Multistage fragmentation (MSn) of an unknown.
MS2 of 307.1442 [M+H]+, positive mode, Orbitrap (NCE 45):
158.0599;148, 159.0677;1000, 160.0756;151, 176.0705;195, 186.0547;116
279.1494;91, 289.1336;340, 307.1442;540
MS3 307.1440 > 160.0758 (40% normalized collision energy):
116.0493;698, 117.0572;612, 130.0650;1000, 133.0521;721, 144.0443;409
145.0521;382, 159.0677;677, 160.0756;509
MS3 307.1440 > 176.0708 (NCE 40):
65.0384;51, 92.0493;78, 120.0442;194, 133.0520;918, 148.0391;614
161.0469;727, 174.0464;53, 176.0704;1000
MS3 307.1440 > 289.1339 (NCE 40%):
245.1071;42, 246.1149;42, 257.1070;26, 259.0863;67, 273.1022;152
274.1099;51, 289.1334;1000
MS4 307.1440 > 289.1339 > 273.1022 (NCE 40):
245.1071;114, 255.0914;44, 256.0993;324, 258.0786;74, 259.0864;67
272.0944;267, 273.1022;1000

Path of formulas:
C19H19N2O2+ -(C9H9NO)-> C10H10NO+
C19H19N2O2+ -(H2O)-> C19H17N2O+ -(CH4)-> C18H13N2O+
Which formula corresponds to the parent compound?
C19H18N2O2
Molecular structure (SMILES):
CCc1ccccc1NC(=O)c1ccnc2ccc(OC)cc12
